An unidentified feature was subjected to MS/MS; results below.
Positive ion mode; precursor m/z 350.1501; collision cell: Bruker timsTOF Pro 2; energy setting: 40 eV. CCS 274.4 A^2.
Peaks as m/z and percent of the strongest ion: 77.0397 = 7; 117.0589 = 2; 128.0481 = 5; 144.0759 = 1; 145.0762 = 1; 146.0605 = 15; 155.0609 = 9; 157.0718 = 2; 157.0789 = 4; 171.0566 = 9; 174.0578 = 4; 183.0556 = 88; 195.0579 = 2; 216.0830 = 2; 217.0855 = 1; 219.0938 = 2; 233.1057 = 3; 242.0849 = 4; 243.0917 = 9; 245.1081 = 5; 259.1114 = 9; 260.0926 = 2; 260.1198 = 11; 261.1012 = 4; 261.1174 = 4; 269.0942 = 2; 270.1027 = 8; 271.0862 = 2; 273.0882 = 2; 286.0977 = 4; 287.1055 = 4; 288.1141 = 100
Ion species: [M+H]+
Candidate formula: C20H19N3O3
SMILES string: COCc1c(C(=O)Nc2ccc3c(c2)COC3)cnn1-c1ccccc1
